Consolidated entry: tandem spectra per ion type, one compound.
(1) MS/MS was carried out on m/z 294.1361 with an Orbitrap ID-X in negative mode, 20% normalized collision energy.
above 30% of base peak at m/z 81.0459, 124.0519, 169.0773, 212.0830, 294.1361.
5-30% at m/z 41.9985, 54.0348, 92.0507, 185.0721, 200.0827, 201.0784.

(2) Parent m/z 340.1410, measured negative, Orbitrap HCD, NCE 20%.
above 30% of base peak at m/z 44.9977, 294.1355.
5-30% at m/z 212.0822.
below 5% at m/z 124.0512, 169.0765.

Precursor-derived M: 295.1434 from 294.1361 as [M-H]-; 295.1428 from 340.1410 as [M+HCOO]-.
Q: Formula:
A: C16H17N5O
Q: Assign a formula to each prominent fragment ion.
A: from the [M-H]- precursor, 212.0830 C12H10N3O-, 169.0773 C11H9N2-, 124.0519 C5H6N3O-, 81.0459 C4H5N2-, 41.9985 CNO-
Q: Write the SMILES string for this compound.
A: Cn1nccc1C(=O)NCCc1cnn(-c2ccccc2)c1
